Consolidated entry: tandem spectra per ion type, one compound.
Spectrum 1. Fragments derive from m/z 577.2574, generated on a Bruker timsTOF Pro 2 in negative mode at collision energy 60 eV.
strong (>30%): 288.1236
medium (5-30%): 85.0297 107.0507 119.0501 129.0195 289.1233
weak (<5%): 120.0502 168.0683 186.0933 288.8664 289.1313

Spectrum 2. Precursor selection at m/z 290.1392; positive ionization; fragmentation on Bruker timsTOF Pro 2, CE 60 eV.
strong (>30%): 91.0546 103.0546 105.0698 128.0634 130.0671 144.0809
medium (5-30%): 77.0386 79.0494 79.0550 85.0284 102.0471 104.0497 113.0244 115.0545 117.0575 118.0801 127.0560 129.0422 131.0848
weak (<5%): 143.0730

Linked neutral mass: 289.1323 from 577.2574 as [2M-H]-; 289.1319 from 290.1392 as [M+H]+
What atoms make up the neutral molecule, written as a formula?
C16H19NO4
Exercise: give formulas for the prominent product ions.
from the [2M-H]- precursor, 288.1236 C16H18NO4-; 186.0933 C12H12NO-; 119.0501 C8H7O-; 107.0507 C7H7O-; 85.0297 C4H5O2-
Title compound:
2-(2-methyl-6-phenylmorpholine-4-carbonyl)cyclopropane-1-carboxylic acid
Q: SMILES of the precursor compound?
CC1CN(C(=O)C2CC2C(=O)O)CC(c2ccccc2)O1
